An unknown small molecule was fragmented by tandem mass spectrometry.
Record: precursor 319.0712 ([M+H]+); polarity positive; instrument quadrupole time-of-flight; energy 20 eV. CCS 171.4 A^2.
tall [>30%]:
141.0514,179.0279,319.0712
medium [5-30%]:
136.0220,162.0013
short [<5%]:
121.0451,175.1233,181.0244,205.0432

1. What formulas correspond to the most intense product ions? 179.0279 C8H7N2OS+, 141.0514 C8H7F2+, 136.0220 C7H6NS+
2. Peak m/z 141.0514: C8H7F2+
3. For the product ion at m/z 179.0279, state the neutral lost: C8H6F2
4. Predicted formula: C16H12F2N2OS
5. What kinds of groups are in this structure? amide; benzene ring; thiazole; aryl fluoride
6. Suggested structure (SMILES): CC(NC(=O)c1ccc2ncsc2c1)c1c(F)cccc1F
7. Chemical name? N-[1-(2,6-difluorophenyl)ethyl]-1,3-benzothiazole-6-carboxamide
